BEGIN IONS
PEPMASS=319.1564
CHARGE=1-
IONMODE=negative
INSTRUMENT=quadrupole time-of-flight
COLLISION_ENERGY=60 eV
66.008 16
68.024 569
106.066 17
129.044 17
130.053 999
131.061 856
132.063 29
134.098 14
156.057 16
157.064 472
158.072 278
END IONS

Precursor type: [M-H]-. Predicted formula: C19H20N4O. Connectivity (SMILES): Cc1cc(-n2cncn2)ccc1C(=O)Nc1ccc(C(C)C)cc1.
